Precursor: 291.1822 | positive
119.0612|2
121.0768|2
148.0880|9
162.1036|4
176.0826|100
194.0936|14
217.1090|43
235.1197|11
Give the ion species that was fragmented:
[M+H]+
Give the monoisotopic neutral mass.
290.1743
Formulas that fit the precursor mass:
C8H22N10S (-0.1 ppm), C12H23FN4O3 (-1.7 ppm), C15H22N4O2 (+2.2 ppm), C14H27ClN2O2 (-4.1 ppm), C14H26O6 (+6.8 ppm); 11 CHNOPSFCl formulas within 10 ppm
What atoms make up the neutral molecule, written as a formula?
C15H22N4O2
Major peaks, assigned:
235.1197 C11H15N4O2+, 217.1090 C11H13N4O+, 176.0826 C9H10N3O+, 162.1036 C9H12N3+, 148.0880 C8H10N3+
Give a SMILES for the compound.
CN(C(=O)c1cc(N2CCNC(=O)C2)ccn1)C(C)(C)C
Name:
N-tert-butyl-N-methyl-4-(3-oxopiperazin-1-yl)pyridine-2-carboxamide
Instrument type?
Bruker timsTOF Pro 2
Which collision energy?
40 eV
CCS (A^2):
175.6
